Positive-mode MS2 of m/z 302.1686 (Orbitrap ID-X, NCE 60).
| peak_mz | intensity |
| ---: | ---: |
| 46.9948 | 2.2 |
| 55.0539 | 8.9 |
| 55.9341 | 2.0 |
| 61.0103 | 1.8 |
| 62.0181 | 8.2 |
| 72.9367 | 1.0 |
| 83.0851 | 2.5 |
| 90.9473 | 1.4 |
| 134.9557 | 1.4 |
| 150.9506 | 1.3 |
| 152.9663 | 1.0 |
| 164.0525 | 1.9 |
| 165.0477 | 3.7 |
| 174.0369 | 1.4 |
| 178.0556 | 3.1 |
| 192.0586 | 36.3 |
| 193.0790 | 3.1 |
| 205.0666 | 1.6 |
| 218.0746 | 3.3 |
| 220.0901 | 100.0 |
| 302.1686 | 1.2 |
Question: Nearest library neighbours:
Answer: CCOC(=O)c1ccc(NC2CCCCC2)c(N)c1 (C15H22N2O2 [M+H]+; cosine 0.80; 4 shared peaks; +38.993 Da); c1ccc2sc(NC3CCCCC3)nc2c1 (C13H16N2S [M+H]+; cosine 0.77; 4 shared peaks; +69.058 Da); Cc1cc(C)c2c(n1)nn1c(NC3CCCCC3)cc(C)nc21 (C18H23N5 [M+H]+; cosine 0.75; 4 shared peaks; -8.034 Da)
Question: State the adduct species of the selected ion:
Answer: [M+H]+
Question: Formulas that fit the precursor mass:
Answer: C17H23N3S (+0.2 ppm), C9H19N9O3 (+0.8 ppm), C12H26F2NO3P (-1.7 ppm), C13H26ClF2NO2 (-2.3 ppm); 10 CHNOPSFCl formulas within 5 ppm
Question: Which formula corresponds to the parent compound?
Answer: C17H23N3S
Question: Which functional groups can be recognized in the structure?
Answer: thiophene, pyrimidine
Question: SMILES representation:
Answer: CN(c1ncnc2sc3c(c12)CCCC3)C1CCCCC1
Question: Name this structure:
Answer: GNF-Pf-4654
